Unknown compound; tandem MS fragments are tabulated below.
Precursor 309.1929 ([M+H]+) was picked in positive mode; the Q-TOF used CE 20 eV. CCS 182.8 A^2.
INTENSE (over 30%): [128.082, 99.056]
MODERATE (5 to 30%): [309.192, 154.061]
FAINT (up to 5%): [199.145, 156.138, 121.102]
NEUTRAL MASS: 308.1848
PRECURSOR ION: C15H25N4O3+
FRAGMENTS: 156.138 C9H18NO+, 154.061 C6H8N3O2+, 128.082 C5H10N3O+, 99.056 C4H7N2O+
FORMULA: C15H24N4O3
RDBE: 6
GROUPS: urea
SMILES: Cc1noc(CCNC(=O)NC2CC3(COC(C)(C)C3)C2)n1
